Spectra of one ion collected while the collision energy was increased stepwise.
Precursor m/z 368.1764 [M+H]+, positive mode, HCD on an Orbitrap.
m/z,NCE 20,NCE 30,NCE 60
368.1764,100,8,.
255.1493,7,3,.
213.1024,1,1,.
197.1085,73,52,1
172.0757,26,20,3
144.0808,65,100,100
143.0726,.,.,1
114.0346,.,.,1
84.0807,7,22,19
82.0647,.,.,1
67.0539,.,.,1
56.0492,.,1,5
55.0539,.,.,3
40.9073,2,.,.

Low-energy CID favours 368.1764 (C21H23FN3O2+), whereas high-energy CID favours 144.0808 (C10H10N+).
1. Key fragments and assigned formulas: 197.1085 C10H14FN2O+, 172.0757 C11H10NO+, 144.0808 C10H10N+, 84.0807 C5H10N+
2. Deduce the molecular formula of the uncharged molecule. C21H22FN3O2
3. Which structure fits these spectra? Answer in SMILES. Cn1cc(CC(=O)N2CCC(COc3ccc(F)cn3)C2)c2ccccc21
